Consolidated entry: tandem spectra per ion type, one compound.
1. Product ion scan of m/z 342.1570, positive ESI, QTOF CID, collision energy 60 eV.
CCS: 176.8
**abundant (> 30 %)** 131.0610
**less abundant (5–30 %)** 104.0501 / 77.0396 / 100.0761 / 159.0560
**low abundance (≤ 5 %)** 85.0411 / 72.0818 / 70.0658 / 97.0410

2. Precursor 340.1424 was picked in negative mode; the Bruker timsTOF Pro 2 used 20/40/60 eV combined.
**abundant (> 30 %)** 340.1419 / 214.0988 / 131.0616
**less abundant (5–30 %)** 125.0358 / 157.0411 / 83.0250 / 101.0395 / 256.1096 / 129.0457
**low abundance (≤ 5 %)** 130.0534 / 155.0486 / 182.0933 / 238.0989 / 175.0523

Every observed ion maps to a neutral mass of 341.1497 from 342.1570 as [M+H]+; 341.1497 from 340.1424 as [M-H]-.
Question: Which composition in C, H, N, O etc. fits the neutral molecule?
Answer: C17H19N5O3
Question: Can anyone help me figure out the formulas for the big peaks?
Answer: from the [M-H]- precursor, 214.0988 C12H12N3O-; 157.0411 C9H5N2O-; 131.0616 C8H7N2-; 125.0358 C5H5N2O2-; 83.0250 C3H3N2O-
Question: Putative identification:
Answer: 2-(1H-indazol-3-yl)-1-[(2R,6R)-2-methyl-6-(5-methyl-1,3,4-oxadiazol-2-yl)morpholin-4-yl]ethan-1-one
Question: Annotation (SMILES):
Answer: Cc1nnc(C2CN(C(=O)Cc3n[nH]c4ccccc34)CC(C)O2)o1
